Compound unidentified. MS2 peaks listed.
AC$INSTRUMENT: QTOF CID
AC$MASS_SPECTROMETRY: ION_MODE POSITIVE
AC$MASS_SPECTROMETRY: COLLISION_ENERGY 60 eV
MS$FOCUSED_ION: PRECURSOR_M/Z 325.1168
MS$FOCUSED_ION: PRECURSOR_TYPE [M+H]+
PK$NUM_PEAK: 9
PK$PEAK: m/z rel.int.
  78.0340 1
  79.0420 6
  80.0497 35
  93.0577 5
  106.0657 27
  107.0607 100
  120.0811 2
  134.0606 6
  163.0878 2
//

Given [M+H]+, one obtains M = 325.1168 - 1.0073 = 324.1095 Da.
Taking C16H15F3N2O2 from the 62 candidates at 10 ppm (+3.0 ppm error, RDBE 9).
Subformula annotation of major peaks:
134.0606 C8H8NO+, loss of C8H8F3NO
107.0607 C6H7N2+, loss of C10H9F3O2
93.0577 C6H7N+, loss of C10H9F3NO2
80.0497 C5H6N+, loss of C11H10F3NO2
79.0420 C5H5N+, loss of C11H11F3NO2
Conclusion: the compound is CC(Oc1ccccc1C(F)(F)F)C(=O)NCc1ccncc1, formula C16H15F3N2O2.
